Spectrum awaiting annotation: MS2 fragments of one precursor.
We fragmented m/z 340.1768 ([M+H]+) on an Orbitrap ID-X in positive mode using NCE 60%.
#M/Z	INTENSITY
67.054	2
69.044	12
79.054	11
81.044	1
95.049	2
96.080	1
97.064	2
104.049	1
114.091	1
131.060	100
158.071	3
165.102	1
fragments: 131.060 C8H7N2+, 79.054 C6H7+, 69.044 C3H5N2+
formula: C18H21N5O2
groups: amide, alcohol, pyridine, pyrazole
smiles: O=C(Cc1c[nH]c2cccnc12)NC1CC(Cn2cccn2)CC1O
